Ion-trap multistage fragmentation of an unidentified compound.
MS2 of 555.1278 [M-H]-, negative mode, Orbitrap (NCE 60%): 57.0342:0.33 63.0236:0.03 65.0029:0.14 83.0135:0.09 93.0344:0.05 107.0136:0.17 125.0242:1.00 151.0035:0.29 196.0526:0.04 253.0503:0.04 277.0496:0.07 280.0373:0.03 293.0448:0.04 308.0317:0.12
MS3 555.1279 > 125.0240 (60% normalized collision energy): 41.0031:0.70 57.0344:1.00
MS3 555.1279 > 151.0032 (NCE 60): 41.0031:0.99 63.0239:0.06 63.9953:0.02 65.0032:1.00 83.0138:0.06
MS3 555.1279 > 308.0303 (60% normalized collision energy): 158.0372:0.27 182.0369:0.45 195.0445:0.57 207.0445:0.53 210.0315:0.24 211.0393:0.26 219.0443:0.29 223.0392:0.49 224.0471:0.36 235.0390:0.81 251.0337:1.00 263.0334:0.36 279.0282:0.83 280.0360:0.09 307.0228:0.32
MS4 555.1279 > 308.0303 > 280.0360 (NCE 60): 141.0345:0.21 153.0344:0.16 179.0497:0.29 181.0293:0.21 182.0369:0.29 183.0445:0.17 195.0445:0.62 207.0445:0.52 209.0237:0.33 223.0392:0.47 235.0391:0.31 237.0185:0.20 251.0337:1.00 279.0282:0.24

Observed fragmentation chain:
C31H23O10- -(C25H18O7)-> C6H5O3-
C31H23O10- -(C24H20O6)-> C7H3O4-
C31H23O10- -(C14H15O4)-> C17H8O6- -(CO)-> C16H8O5-
1. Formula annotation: C31H24O10
2. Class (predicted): Biflavonoids and polyflavonoids
3. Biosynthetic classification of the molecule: Shikimates and Phenylpropanoids; Flavonoids; Flavanones
4. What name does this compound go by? Sikokianin C
5. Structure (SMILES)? COc1ccc(C2Oc3cc(O)cc(O)c3C(=O)C2C2C(=O)c3c(O)cc(O)cc3OC2c2ccc(O)cc2)cc1
